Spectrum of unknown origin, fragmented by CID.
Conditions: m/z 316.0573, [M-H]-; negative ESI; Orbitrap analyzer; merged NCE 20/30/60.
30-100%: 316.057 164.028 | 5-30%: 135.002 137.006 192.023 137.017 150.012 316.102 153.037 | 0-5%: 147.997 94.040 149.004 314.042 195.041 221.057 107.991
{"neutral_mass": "317.0657", "formula": "C15H15N3OS2", "groups": "alcohol, thioether, benzene ring, thiophene, pyrimidine", "smiles": "CSc1ccc(C(O)CNc2ncnc3ccsc23)cc1"}
